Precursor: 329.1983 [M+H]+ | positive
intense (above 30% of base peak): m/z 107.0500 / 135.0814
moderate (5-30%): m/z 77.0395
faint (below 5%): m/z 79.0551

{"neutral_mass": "328.1899", "formula": "C18H24N4O2", "diagnostic_ions": "107.0500 = hydroxybenzyl; 77.0395 = phenyl", "smiles": "CCOc1ccc(CN2CCN(C(=O)c3cn[nH]c3C)CC2)cc1", "instrument": "Bruker timsTOF Pro 2", "collision_energy": "stepped 20/40/60 eV", "ccs": "190.5"}
